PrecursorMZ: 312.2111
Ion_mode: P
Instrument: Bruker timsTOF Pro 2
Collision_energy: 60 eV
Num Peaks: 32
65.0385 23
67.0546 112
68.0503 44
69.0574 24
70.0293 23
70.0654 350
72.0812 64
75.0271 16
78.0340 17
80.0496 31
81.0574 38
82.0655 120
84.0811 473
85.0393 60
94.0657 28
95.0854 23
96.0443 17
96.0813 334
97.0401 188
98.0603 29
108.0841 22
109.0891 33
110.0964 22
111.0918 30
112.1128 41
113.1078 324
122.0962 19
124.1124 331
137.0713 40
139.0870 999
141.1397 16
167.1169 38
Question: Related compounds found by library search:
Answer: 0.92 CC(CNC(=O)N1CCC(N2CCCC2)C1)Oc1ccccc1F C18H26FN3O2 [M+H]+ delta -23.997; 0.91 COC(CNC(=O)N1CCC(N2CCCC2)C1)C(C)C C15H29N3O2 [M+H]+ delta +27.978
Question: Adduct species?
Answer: [M+H]+
Question: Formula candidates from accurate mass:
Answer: C16H29N3OS (+2.2 ppm), C11H24F3N7 (-2.3 ppm), C14H31FNO3P (+4.1 ppm), C12H29N3O6 (-5.8 ppm); 13 CHNOPSFCl formulas within 10 ppm
Question: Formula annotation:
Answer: C16H29N3OS
Question: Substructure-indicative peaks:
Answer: 70.0654 = pyrrolinium (proline/pyrrolidine immonium)
Question: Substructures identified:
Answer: tertiary amine, urea, thioether, pyrrolidine
Question: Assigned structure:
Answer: CCSC1CCC(NC(=O)N2CCC(N3CCCC3)C2)C1
